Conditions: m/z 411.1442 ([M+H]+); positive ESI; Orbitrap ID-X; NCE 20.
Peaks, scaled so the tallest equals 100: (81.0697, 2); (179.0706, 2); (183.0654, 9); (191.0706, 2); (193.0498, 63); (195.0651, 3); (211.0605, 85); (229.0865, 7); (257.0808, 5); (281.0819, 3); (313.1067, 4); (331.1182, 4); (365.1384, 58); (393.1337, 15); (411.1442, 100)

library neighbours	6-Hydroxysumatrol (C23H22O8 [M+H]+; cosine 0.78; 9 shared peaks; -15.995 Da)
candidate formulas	C21H22ClF3N2O (-0.9 ppm), C23H22O7 (+0.9 ppm), C11H23ClN10O3S (+1.3 ppm), C15H27Cl2F3N2O3 (+4.5 ppm); 99 CHNOPSFCl formulas within 5 ppm
formula	C23H22O7
